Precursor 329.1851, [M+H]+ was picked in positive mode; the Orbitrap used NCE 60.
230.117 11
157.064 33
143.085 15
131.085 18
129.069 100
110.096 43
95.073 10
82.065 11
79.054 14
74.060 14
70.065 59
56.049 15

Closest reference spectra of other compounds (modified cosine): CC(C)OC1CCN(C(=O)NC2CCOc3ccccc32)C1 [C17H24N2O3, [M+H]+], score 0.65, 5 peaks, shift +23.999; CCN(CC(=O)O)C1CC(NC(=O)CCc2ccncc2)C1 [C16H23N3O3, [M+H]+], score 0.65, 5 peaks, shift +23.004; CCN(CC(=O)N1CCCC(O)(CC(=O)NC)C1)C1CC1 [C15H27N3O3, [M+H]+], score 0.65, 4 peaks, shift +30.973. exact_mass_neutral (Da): 328.1787. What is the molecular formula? C19H24N2O3. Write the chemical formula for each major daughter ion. 157.064 C11H9O+; 131.085 C10H11+; 129.069 C10H9+; 110.096 C7H12N+; 70.065 C4H8N+. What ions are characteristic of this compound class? 70.065 = pyrrolinium (proline/pyrrolidine immonium). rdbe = 9. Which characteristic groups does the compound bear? imide; alcohol; tertiary amine; benzene ring. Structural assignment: C1CC1N(C)CC(O)CN1C(=O)CC2(CCc3ccccc32)C1=O.
